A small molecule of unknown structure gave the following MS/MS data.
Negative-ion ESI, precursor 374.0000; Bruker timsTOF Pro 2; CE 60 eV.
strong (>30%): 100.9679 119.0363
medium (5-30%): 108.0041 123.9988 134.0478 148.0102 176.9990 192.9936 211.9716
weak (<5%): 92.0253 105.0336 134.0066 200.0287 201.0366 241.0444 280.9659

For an [M-H]- ion, the uncharged species has mass 374.0000 + 1.0073 = 375.0073 Da.
Mass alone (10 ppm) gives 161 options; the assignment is C12H8F3N5O2S2, error +0.3 ppm, RDBE 10.
Explained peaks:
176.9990 C7H4F3S-, loss of C5H3N5O2S
119.0363 C5H3N4-, loss of C7H4F3NO2S2
100.9679 CF3S-, loss of C11H7N5O2S
Here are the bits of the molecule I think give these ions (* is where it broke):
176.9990 *c1ccc(SC(F)(F)F)cc1
119.0363 *c1nc2ncccn2n1
100.9679 *SC(F)(F)F
Pretty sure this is O=S(=O)(Nc1nc2ncccn2n1)c1ccc(SC(F)(F)F)cc1 - formula checks out as C12H8F3N5O2S2.
